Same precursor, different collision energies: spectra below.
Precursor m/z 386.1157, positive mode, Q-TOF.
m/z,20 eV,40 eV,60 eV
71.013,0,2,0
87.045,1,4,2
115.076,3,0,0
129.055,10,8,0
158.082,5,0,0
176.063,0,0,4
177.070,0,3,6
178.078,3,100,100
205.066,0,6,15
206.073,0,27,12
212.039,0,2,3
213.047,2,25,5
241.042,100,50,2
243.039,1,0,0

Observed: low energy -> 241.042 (C15H10ClO+) base peak; high energy -> 178.078 (C14H10+) base peak.
Q: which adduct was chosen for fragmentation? [M+H]+. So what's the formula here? C21H20ClNO4. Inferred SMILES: O=C(CC1OCCCO1)NCc1oc2ccc(Cl)cc2c1-c1ccccc1.
